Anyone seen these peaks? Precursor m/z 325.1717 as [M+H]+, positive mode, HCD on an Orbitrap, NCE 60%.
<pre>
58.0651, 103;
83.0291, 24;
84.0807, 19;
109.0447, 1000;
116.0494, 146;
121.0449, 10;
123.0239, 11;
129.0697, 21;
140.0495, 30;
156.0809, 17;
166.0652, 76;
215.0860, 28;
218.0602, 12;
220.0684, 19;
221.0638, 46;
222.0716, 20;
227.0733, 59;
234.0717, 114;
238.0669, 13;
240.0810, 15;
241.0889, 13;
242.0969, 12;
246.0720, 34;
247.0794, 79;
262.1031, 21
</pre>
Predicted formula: C20H21FN2O. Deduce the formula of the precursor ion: C20H22FN2O+. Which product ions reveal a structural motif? 109.0447 = fluorobenzyl, 58.0651 = dimethyliminium. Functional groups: tertiary amine, nitrile, benzene ring, aryl fluoride. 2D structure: CN(C)CCCC1(c2ccc(F)cc2)OCc2cc(C#N)ccc21. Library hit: Escitalopram.
